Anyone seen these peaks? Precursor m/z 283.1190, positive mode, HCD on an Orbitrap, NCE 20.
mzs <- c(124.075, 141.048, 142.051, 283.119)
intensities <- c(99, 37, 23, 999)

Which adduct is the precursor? [M+H]+. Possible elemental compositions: C15H14N4O2 (+0.2 ppm), C7H16ClFN8O (-0.8 ppm), C8H14N10S (-2.3 ppm); 14 CHNOPSFCl formulas within 5 ppm. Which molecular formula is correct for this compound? C15H14N4O2. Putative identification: 3-methyl-1-((6-methylpyridin-2-yl)methyl)-4-nitro-1H-indazole. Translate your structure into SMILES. c1cc(C)nc(Cn2nc(C)c3c([N+](=O)[O-])cccc32)c1.
